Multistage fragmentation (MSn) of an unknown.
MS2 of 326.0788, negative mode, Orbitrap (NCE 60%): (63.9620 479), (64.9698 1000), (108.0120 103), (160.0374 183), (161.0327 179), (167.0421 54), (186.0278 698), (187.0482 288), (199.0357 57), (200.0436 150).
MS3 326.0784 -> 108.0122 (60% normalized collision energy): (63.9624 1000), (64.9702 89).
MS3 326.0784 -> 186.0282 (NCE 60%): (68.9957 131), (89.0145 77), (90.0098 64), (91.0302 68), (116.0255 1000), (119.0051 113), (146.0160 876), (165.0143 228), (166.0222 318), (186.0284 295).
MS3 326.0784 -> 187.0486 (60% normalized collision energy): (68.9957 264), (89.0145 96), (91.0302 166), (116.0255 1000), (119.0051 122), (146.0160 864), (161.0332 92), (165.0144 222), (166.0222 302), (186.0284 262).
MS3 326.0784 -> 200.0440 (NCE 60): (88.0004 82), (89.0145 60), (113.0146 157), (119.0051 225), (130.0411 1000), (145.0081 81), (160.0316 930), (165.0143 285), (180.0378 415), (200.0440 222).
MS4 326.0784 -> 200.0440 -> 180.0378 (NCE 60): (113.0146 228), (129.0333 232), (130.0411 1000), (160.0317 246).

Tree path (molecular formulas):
C11H15F3N3O3S- -(C9H9F3N2O)-> C2H6NO2S-
C11H15F3N3O3S- -(C3H9NO3S)-> C8H6F3N2-
1. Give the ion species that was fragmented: [M-H]-
2. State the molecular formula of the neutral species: C11H16F3N3O3S
3. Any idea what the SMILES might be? CCNS(=O)(=O)c1ccc(C(F)(F)F)nc1NCCOC
